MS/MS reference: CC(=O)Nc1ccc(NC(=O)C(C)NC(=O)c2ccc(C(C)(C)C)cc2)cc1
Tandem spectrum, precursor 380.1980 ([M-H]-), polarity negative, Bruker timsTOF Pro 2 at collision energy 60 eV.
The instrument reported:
s > 30 %: 106.0542; 149.0719
m 5–30 %: 133.0404; 148.0634; 156.0821; 171.1049
w ≤ 5 %: 133.1011
